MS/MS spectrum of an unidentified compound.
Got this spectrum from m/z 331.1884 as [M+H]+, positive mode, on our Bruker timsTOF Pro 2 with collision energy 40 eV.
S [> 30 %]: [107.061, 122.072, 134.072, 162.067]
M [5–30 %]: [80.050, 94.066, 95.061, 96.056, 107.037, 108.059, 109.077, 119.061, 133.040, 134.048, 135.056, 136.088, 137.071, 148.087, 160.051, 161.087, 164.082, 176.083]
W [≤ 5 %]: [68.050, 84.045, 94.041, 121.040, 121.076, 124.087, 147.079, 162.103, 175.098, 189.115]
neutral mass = 330.1804
precursor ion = C16H23N6O2+
fragments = 176.083 C9H10N3O+, 108.059 C7H8O+, 107.037 C4H3N4+, 94.066 C6H8N+, 80.050 C5H6N+
formula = C16H22N6O2
rdbe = 9
groups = amide; morpholine; pyrazole
smiles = Cc1c(C(=O)N2CCOCC2CC2CC2)nnn1-c1cnn(C)c1
